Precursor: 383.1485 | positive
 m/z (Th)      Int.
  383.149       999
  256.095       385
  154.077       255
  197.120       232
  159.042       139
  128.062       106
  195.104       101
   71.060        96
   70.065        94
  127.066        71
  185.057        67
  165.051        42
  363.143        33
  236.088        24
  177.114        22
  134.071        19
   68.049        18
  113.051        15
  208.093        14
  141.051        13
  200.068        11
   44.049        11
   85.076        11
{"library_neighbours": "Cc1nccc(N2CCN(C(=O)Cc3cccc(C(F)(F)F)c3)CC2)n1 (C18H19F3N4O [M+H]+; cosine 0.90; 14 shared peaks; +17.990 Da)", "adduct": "[M+H]+", "candidate_formulas": "C14H23F5O6 (-0.7 ppm), C18H18F4N4O (-1.2 ppm), C16H27ClO8 (+4.7 ppm); 58 CHNOPSFCl formulas within 5 ppm", "formula": "C18H18F4N4O", "smiles": "c1(F)c(C)ncnc1N1CCN(C(=O)Cc2cccc(C(F)(F)F)c2)CC1", "instrument": "Orbitrap ID-X", "collision_energy": "stepped or merged NCE 20/45/60"}
